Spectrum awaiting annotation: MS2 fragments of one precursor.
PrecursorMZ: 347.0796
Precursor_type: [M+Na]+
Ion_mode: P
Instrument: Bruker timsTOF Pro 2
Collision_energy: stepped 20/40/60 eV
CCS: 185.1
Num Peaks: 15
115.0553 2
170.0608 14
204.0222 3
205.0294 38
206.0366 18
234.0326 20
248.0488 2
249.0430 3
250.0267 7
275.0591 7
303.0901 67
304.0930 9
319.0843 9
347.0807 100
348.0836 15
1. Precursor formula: C13H16N4NaO4S+
2. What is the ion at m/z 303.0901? C12H16N4NaO2S+
3. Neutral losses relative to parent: CO (carbon monoxide) to 319.0843; CO2 (carbon dioxide) to 303.0901
4. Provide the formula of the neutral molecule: C13H16N4O4S
5. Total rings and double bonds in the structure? 8
6. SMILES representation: Cc1nc(S(=O)(=O)NCCc2cccc(C(=O)O)n2)cn1C
7. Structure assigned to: 6-[2-(1,2-dimethyl-1H-imidazole-4-sulfonamido)ethyl]pyridine-2-carboxylic acid
